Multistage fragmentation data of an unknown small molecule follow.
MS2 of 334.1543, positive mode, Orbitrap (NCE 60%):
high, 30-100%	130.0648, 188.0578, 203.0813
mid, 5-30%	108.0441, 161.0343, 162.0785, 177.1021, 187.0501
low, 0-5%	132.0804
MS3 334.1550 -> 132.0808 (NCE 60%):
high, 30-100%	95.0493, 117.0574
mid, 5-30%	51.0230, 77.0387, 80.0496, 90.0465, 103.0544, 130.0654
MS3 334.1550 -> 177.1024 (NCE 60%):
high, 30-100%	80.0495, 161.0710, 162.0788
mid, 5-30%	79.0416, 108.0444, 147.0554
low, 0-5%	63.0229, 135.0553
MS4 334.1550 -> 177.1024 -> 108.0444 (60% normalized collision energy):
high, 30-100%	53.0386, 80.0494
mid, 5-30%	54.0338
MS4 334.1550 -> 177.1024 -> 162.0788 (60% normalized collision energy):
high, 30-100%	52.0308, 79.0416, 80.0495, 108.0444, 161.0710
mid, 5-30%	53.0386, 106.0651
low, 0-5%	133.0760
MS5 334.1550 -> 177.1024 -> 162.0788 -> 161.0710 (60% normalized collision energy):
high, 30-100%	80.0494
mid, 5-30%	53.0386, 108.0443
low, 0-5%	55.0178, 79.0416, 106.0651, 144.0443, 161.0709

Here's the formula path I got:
C20H20N3O2+ -(C11H10N2O2)-> C9H10N+
C20H20N3O2+ -(C10H7NO)-> C10H13N2O+ -(CH3)-> C9H10N2O+ -(H)-> C9H9N2O+
- Precursor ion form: [M+H]+
- Suggest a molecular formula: C20H19N3O2
- Output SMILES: N(C(=O)Cc1c[nH]c2ccccc12)c1ccc2oc(C(C)C)nc2c1
